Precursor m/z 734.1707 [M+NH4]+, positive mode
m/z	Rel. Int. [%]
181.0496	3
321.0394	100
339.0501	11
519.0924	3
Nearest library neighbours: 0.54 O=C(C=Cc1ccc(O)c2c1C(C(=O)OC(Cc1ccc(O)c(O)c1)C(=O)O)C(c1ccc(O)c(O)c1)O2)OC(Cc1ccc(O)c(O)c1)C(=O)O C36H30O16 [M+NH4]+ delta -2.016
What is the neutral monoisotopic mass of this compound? 716.1377
What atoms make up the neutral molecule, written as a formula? C36H28O16
Molecule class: Phenylpropanoids and polyketides > 2-arylbenzofuran flavonoids
Structural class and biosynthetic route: Shikimates and Phenylpropanoids > Lignans > Neolignans
Compound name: Schizotenuin A
Candidate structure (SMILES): O=C(C=Cc1cc(O)c2oc(-c3ccc(O)c(O)c3)c(C(=O)OC(Cc3ccc(O)c(O)c3)C(=O)O)c2c1)OC(Cc1ccc(O)c(O)c1)C(=O)O
Taxonomic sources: Lycopus lucidus, Lycopus asper
Which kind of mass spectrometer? Orbitrap ID-X
Which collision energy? NCE 20
